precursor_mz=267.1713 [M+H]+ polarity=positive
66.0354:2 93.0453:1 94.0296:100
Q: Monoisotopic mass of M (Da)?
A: 266.1630
Q: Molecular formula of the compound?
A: C14H22N2O3
Q: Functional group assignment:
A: amide, alcohol
Q: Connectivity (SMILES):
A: CC(CO)(CO)NC(=O)c1cccn1C1CCCC1
Q: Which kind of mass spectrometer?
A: Bruker timsTOF Pro 2
Q: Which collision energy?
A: 60 eV
Q: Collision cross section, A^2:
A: 165.5
